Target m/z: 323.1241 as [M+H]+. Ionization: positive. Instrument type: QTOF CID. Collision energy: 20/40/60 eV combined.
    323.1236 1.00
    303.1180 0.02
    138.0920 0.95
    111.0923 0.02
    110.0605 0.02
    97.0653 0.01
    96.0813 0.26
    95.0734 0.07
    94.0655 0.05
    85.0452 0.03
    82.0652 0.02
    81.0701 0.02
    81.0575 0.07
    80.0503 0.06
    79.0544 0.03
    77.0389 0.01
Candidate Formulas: C13H20F2N2O3S (+1.7 ppm), C10H19ClN6O4 (+3.7 ppm), C8H21ClF2N6OS (+4.4 ppm), C13H15FN6O3 (-6.7 ppm), C8H18F4N6OS (-9.5 ppm); 60 CHNOPSFCl formulas within 10 ppm
Formula: C13H20F2N2O3S
Groups: sulfonamide
Smiles: Cc1noc(C)c1CC(C)NS(=O)(=O)CC1CCC1(F)F
Name: 1-(2,2-difluorocyclobutyl)-N-[1-(3,5-dimethyl-1,2-oxazol-4-yl)propan-2-yl]methanesulfonamide
